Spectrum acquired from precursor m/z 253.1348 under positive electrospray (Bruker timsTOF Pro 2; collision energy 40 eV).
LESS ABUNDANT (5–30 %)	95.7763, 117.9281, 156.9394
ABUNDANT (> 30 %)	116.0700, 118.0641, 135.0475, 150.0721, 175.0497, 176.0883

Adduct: [M+H]+
Formula: C13H17FN2O2
Smiles: COCC(=O)N1CCNCC1c1cccc(F)c1
Name: 1-[2-(3-fluorophenyl)piperazin-1-yl]-2-methoxyethan-1-one
